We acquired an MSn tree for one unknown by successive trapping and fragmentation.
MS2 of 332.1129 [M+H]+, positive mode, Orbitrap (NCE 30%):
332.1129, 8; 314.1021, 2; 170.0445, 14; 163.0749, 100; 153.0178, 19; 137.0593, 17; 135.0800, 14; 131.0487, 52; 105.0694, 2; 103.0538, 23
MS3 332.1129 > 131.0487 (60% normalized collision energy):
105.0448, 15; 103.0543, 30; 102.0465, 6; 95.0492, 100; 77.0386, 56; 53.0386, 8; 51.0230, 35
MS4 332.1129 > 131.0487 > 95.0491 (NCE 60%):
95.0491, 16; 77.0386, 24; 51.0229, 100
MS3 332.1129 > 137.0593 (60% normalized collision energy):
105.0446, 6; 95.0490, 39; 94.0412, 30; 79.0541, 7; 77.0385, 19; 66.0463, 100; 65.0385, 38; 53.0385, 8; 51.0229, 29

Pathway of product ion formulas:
C17H18NO6+ -(C8H11NO5)-> C9H7O+ -(C3)-> C6H7O+
C17H18NO6+ -(C9H9NO4)-> C8H9O2+
1. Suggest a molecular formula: C17H17NO6
2. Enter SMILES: COc1cccc2c1OCC(NC(=O)c1cc(C)c(C(=O)O)o1)C2
